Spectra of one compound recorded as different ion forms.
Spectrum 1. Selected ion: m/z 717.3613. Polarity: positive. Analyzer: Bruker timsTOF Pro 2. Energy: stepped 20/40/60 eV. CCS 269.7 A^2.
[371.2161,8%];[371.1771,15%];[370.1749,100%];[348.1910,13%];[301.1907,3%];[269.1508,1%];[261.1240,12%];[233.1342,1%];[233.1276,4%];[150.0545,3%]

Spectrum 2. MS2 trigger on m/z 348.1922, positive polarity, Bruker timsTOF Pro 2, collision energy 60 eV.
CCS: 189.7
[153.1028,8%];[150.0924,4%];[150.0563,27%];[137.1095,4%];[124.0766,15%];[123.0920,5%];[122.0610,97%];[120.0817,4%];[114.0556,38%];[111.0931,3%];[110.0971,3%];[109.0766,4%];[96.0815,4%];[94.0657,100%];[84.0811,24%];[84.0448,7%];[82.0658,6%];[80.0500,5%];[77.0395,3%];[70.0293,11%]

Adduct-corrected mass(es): 347.1860 from 717.3613 as [2M+Na]+, 347.1849 from 348.1922 as [M+H]+.
{"formula": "C18H25N3O4", "fragments": "from the [2M+Na]+ precursor, 370.1749 C18H25N3NaO4+, 261.1240 C14H17N2O3+, 233.1276 C13H17N2O2+", "smiles": "Cc1nc(C2CC2)oc1C(=O)N1CCCCC1C(=O)N1CCOCC1", "name": "4-[1-(2-cyclopropyl-4-methyl-1,3-oxazole-5-carbonyl)piperidine-2-carbonyl]morpholine"}
